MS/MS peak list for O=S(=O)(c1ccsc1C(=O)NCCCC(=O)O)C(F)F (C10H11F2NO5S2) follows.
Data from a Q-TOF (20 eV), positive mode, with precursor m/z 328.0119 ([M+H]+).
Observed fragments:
Peak m/z	Intensity
174.9523	14
176.9479	14
224.9491	100
310.0019	11
Collision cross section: 161.0
